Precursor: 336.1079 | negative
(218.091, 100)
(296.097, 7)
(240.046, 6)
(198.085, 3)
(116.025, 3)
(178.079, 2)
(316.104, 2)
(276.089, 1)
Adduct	[M-H]-
Formula	C15H14F3N5O
Fragments	296.097 C15H11FN5O-; 218.091 C9H11F3N3-; 198.085 C9H10F2N3-
Smiles	N#Cc1cc(C(=O)N2CCCC(c3ncc(C(F)(F)F)[nH]3)C2)c[nH]1
Instrument	Bruker timsTOF Pro 2
Collision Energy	40 eV
Ccs	176.8
